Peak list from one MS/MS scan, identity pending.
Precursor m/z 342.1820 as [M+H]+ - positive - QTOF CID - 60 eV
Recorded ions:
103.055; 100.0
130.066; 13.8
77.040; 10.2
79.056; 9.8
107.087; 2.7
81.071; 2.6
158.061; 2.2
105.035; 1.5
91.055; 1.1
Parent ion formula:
C19H24N3O3+
Q: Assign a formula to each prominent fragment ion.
130.066 C9H8N+, 103.055 C8H7+, 79.056 C6H7+, 77.040 C6H5+
m/z 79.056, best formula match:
C6H7+
Which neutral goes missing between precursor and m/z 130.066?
C10H16N2O3
Are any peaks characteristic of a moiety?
77.040 = phenyl
Composition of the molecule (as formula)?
C19H23N3O3
Sum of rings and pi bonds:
10
Notes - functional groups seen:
alcohol; urea; benzene ring
SMILES:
O=C(NCc1coc(-c2ccccc2)n1)NC1C2CCC(C2)C1CO
